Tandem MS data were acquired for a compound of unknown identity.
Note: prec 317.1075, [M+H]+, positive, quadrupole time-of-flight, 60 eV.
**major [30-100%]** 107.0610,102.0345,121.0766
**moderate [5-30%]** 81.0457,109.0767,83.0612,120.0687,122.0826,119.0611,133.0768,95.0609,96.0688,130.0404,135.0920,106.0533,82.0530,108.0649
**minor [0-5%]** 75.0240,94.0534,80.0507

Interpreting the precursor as [M+H]+ gives M = 317.1075 - 1.0073, i.e. 316.1002 Da.
Formula: C15H16N4O2S, +2.6 ppm, RDBE 10 (one of 60 candidates at 10 ppm).
Working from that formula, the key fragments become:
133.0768 C8H9N2+, loss of C7H8N2O2S
121.0766 C7H9N2+, loss of C8H8N2O2S
120.0687 C7H8N2+, loss of C8H9N2O2S
119.0611 C7H7N2+, loss of C8H10N2O2S
109.0767 C6H9N2+, loss of C9H8N2O2S
107.0610 C6H7N2+, loss of C9H10N2O2S
102.0345 C7H4N+, loss of C8H13N3O2S
83.0612 C4H7N2+, loss of C11H10N2O2S
81.0457 C4H5N2+, loss of C11H12N2O2S
Identified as Cn1ccnc1C1CCCN1S(=O)(=O)c1cccc(C#N)c1 (molecular formula C15H16N4O2S).
